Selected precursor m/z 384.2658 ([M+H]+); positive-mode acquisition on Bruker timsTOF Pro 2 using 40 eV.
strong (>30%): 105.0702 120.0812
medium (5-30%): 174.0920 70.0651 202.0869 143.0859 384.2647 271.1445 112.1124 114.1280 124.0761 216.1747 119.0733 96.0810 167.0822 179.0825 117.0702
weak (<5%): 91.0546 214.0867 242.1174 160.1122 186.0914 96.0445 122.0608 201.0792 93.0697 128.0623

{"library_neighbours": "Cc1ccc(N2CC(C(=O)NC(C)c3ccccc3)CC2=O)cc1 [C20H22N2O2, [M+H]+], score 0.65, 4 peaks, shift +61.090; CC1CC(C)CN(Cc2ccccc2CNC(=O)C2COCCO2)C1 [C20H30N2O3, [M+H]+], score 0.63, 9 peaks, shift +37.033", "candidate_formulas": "C22H38ClNO2 (-1.5 ppm), C23H33N3O2 (+3.3 ppm), C18H34ClN7 (+5.5 ppm), C15H32F3N7O (-9.2 ppm); 32 CHNOPSFCl formulas within 10 ppm", "formula": "C23H33N3O2", "precursor_ion": "C23H34N3O2+", "smiles": "CC1CC(C)CN(Cc2ccc(CNC(=O)C3CC(=O)N(C4CC4)C3)cc2)C1", "name": "1-cyclopropyl-N-({4-[(3,5-dimethylpiperidin-1-yl)methyl]phenyl}methyl)-5-oxopyrrolidine-3-carboxamide"}
